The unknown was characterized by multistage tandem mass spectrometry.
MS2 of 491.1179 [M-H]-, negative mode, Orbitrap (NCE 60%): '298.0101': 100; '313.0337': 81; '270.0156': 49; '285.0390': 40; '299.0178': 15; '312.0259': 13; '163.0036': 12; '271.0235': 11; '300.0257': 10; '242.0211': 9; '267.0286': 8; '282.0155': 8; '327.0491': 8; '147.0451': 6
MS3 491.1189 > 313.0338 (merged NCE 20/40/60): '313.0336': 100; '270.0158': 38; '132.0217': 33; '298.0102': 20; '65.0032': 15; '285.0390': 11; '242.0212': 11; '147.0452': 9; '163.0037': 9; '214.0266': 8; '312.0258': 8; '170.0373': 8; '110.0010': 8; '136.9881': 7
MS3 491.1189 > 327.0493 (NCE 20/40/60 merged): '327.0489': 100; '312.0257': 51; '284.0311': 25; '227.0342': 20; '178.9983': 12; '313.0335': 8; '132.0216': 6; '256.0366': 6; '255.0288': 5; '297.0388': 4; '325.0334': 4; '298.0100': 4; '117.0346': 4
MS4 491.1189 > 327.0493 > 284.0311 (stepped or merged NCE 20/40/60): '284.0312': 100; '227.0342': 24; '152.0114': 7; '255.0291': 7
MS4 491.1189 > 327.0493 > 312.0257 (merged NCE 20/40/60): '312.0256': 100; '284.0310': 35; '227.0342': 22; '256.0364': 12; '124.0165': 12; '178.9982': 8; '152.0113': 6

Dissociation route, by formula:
C23H23O12- -(C7H14O5)-> C16H9O7-
C23H23O12- -(C6H12O5)-> C17H11O7- -(C2H3O)-> C15H8O6-
C23H23O12- -(C6H12O5)-> C17H11O7- -(CH3)-> C16H8O7-
FORMULA	C23H24O12
NP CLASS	Shikimates and Phenylpropanoids / Flavonoids
SMILES	COc1cc(-c2cc(=O)c3c(O)c(OC)c(OC4OC(CO)C(O)C(O)C4O)cc3o2)ccc1O
NAME	jaceoside
